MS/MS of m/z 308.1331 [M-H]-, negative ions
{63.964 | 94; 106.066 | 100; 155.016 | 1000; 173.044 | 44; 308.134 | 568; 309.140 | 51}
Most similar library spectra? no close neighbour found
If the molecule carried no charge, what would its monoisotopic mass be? 309.1399
Which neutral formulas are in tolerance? C16H21ClFN3 (-1.4 ppm), C16H23NO3S (+1.7 ppm), C11H24ClN5OS (+4.4 ppm), C12H23NO8 (-6.4 ppm); 26 CHNOPSFCl formulas within 10 ppm
Molecular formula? C16H23NO3S
Formula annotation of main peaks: 155.016 C7H7O2S-; 106.066 C7H8N-; 63.964 O2S-
Functional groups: sulfonamide; benzene ring
What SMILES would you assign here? Cc1cccc(S(=O)(=O)NC2CCCC23CCOCC3)c1
Instrument: Bruker timsTOF Pro 2
Energy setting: 40 eV
CCS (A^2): 173.5
